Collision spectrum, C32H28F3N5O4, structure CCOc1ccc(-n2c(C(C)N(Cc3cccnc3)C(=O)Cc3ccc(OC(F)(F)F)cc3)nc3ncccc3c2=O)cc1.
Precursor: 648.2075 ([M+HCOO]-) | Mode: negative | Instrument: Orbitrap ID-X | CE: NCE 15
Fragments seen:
[400.1764,5]
[602.2007,100] C32H27F3N5O4-
